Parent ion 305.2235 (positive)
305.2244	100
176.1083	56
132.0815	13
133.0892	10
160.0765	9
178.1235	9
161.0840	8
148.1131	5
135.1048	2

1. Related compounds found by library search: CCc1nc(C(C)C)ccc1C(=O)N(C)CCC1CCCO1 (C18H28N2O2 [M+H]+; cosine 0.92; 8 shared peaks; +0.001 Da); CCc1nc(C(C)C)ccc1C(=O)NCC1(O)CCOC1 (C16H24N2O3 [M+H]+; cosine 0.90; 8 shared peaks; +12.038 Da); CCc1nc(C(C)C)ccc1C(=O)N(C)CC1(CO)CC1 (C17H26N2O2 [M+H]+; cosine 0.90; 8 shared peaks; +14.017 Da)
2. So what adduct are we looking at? [M+H]+
3. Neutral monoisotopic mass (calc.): 304.2151
4. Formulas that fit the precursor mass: C16H33O3P (-1.7 ppm), C18H28N2O2 (+3.8 ppm), C13H26F2N6 (-8.1 ppm); 10 CHNOPSFCl formulas within 10 ppm
5. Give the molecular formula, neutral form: C18H28N2O2
6. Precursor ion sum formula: C18H29N2O2+
7. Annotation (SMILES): CCc1nc(C(C)C)ccc1C(=O)N1CCCC(C)(O)CC1
8. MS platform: Bruker timsTOF Pro 2
9. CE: 20/40/60 eV combined
10. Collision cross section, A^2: 178.1
